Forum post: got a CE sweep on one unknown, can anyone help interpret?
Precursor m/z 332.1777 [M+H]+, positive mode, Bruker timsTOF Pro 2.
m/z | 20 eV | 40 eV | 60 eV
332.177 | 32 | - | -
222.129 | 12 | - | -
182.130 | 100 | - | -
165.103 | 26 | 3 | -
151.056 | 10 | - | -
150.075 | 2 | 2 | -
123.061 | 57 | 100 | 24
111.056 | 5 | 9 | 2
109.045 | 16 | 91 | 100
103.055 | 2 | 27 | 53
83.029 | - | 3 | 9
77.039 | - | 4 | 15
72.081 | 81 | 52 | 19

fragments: 222.129 C13H17FNO+, 123.061 C8H8F+, 109.045 C7H6F+, 103.055 C8H7+, 77.039 C6H5+, 72.081 C4H10N+
formula: C18H22FN3O2
smiles: CC(C)C(NC(=O)CCc1ccc(F)cc1)c1nc(C2CC2)no1
